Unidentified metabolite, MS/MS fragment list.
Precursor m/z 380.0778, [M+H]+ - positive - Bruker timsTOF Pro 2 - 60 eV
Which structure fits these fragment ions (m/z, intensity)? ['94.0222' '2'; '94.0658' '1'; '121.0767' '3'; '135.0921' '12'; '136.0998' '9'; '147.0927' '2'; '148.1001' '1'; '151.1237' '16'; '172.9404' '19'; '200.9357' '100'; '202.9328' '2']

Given [M+H]+, one obtains M = 380.0778 - 1.0073 = 379.0705 Da.
The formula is C17H19BrFN3O (+2.6 ppm, RDBE 9).
Fragment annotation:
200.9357 C7H3BrFO+, loss of C10H17N3
172.9404 C6H3BrF+, loss of C11H17N3O
136.0998 C8H12N2+, loss of C9H8BrFNO
135.0921 C8H11N2+, loss of C9H9BrFNO
The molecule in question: 5-(4-bromo-2-fluorobenzoyl)-1-methyl-2-(propan-2-yl)-1H,4H,5H,6H,7H-imidazo[4,5-c]pyridine (C17H19BrFN3O), SMILES CC(C)c1nc2c(n1C)CCN(C(=O)c1ccc(Br)cc1F)C2.
